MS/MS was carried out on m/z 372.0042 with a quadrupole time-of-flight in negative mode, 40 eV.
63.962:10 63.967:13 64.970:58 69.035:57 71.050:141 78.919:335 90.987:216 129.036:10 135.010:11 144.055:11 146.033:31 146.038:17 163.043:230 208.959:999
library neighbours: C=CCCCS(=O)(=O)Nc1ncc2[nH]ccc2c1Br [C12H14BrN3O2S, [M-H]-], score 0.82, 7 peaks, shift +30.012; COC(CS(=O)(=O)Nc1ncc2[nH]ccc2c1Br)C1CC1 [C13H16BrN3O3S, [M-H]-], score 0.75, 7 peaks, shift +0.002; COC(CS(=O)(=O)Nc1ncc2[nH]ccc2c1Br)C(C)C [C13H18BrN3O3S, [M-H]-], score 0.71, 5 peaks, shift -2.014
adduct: [M-H]-
formula: C13H16BrN3O3S
fragments: 163.043 C6H11O3S-; 90.987 C2H3O2S-; 78.919 Br-; 71.050 C4H7O-; 64.970 HO2S-
diagnostic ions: 78.919 = bromide
smiles: O=S(=O)(CCOCC1CC1)Nc1ncc2[nH]ccc2c1Br
